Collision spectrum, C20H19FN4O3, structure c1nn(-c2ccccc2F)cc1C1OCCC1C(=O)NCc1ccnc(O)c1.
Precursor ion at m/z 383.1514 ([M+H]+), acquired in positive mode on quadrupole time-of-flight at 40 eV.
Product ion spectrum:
abundant [> 30 %]: 151.0509,215.0984,233.1090 | less abundant [5–30 %]: 80.0509,94.0661,108.0453,122.0413,133.0404,153.0665,175.0669,188.0878,297.1148
